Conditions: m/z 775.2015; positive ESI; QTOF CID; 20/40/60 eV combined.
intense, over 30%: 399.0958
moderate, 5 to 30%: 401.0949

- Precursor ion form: [2M+Na]+
- Give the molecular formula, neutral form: C19H18F2N2O2S
- Sum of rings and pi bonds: 11
